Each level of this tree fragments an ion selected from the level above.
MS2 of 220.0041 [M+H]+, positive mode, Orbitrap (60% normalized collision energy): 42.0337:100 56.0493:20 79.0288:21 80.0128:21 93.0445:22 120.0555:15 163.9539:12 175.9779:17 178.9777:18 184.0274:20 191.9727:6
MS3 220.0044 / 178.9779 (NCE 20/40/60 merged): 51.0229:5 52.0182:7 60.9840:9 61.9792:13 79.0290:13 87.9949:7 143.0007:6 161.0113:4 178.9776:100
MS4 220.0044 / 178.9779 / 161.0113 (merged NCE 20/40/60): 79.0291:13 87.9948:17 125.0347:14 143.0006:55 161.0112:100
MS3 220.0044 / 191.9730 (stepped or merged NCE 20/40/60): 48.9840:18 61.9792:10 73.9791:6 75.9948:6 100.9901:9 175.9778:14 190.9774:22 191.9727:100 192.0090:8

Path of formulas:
C7H8Cl2N3O+, minus C2H3N gives C5H5Cl2N2O+
C7H8Cl2N3O+, minus C2H4 gives C5H4Cl2N3O+
{"formula": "C7H7Cl2N3O", "smiles": "CN1CCOc2c(Cl)nnc(Cl)c21", "name": "5,8-DICHLORO-3,4-DIHYDRO-4-METHYL-2H-PYRIDAZINO[4,5-B][1,4]OXAZINE"}
